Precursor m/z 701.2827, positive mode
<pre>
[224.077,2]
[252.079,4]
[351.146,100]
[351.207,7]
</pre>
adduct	[2M+H]+
formula	C19H18N4O3
fragments	351.146 C19H19N4O3+
groups	amide; benzene ring; pyridine; imidazole
smiles	Cn1c(=O)[nH]c2ncc(-c3cccc(C(=O)NC4C5COCC54)c3)cc21
instrument	Bruker timsTOF Pro 2
collision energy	40 eV
ccs	278.0
